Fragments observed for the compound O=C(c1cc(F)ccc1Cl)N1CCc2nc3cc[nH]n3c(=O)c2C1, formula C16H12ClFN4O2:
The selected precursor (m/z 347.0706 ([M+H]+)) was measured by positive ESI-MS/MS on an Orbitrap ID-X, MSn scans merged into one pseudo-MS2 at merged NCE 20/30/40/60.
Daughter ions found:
- 174.066 | 999 C9H8N3O+
- 347.070 | 350 C16H13ClFN4O2+
- 156.985 | 215 C7H3ClFO+
- 146.071 | 203 C8H8N3+
- 53.039 | 199
- 80.049 | 186
- 156.996 | 132
- 108.984 | 116 C6H2Cl+
- 119.060 | 115
- 67.029 | 91
- 65.038 | 90
- 162.066 | 87 C8H8N3O+
